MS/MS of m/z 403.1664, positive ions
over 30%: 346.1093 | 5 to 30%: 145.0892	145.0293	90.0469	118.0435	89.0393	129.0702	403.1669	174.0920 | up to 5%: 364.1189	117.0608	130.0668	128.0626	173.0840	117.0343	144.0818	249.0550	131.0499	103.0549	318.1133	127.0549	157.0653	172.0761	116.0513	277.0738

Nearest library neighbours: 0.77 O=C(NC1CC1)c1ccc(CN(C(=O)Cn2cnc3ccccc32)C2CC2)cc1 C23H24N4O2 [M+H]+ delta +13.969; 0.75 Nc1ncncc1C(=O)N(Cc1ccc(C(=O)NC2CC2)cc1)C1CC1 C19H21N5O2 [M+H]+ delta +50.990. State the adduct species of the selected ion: [M+H]+. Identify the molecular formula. C24H22N2O4. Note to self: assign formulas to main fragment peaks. 346.1093 C21H16NO4+; 174.0920 C11H12NO+; 145.0892 C10H11N+; 145.0293 C9H5O2+; 129.0702 C10H9+; 118.0435 C8H6O+; 90.0469 C7H6+; 89.0393 C7H5+. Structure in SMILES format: O=C(NC1CC1)c1ccc(CN(C(=O)c2cc3ccccc3c(=O)o2)C2CC2)cc1. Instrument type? Bruker timsTOF Pro 2. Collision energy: 20/40/60 eV combined. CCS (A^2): 193.9.
